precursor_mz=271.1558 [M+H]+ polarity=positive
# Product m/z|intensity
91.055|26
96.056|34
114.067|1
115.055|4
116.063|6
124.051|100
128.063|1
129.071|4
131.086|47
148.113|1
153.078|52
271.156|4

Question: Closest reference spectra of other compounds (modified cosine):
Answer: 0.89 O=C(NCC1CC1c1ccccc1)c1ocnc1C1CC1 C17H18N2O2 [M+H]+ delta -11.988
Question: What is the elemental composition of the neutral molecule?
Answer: C15H18N4O
Question: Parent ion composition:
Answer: C15H19N4O+
Question: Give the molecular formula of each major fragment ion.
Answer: 153.078 C6H9N4O+, 131.086 C10H11+, 124.051 C5H6N3O+, 96.056 C4H6N3+, 91.055 C7H7+
Question: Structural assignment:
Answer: Cc1n[nH]c(CC(=O)N2CC(C)C2c2ccccc2)n1
Question: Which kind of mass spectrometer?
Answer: Bruker timsTOF Pro 2
Question: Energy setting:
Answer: stepped 20/40/60 eV
Question: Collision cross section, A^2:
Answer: 166.5
